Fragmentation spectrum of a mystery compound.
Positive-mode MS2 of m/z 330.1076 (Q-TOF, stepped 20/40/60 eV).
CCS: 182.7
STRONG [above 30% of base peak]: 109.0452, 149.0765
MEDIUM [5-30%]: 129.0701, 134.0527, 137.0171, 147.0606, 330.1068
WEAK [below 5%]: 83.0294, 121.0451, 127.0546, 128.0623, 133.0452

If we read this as [M+H]+, the neutral should be 330.1076 - 1.0073 = 329.1003 Da.
59 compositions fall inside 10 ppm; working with C17H16FN3OS (+1.6 ppm; RDBE 11).
How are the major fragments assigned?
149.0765 C10H10F+, loss of C7H7N3OS
147.0606 C10H8F+, loss of C7H9N3OS
137.0171 C6H5N2S+, loss of C11H12FNO
134.0527 C9H7F+, loss of C8H10N3OS
133.0452 C9H6F+, loss of C8H11N3OS
129.0701 C10H9+, loss of C7H8FN3OS
109.0452 C7H6F+, loss of C10H11N3OS; fluorobenzyl
Annotated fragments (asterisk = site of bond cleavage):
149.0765 *C(c1ccc(F)cc1)C1CC1
147.0606 *C(c1ccc(F)cc1)C1CC1
137.0171 *Cc1cn2ccsc2n1
129.0701 *c1ccc(C(*)C2CC2)cc1
Everything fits O=C(Cc1cn2ccsc2n1)NC(c1ccc(F)cc1)C1CC1, a C17H16FN3OS molecule.
